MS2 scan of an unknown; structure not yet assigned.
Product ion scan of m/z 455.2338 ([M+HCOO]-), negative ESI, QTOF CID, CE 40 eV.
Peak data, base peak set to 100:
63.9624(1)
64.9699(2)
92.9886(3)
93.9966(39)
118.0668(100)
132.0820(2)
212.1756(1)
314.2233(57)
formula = C20H34N4O3S
smiles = CNS(=O)(=O)Cc1ccc(CNC(=O)NCC2(N(C)C)CCCCCC2)cc1
